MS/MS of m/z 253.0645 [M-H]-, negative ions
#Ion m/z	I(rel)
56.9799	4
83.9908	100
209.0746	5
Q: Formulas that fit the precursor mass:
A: C6H15ClN6OS (+0.5 ppm), C9H16FO5P (-0.6 ppm), C11H14N2O3S (-2.9 ppm), C12H15O4P (+3.9 ppm), C11H11F5O (-4.8 ppm); 13 CHNOPSFCl formulas within 5 ppm
Q: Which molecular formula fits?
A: C11H14N2O3S
Q: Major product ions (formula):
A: 209.0746 C10H13N2OS-, 83.9908 C3H2NS-
Q: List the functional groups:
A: carboxylic acid, amide, piperidine, thiazole
Q: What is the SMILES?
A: O=C(O)CC1CCCCN1C(=O)c1cncs1
Q: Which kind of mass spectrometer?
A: Orbitrap ID-X
Q: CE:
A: 30% (normalized)
